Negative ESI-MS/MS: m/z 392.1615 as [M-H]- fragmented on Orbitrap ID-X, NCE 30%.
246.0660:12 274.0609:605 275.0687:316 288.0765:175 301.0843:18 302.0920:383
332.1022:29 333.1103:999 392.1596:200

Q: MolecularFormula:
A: C22H23N3O4
Q: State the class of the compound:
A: Organoheterocyclic compounds > Diazanaphthalenes > Benzodiazines
Q: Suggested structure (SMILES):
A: C#Cc1cccc(Nc2ncnc3cc(OCCOC)c(OCCOC)cc23)c1
Q: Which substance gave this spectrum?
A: Erlotinib
